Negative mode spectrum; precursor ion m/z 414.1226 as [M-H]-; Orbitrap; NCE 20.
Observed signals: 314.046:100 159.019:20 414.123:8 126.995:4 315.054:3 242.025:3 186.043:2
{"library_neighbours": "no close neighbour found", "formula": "C21H22ClN3O4", "smiles": "CC(Oc1ccccc1Cl)C(=O)Nc1ccc2onc(CN3CCOCC3)c2c1"}
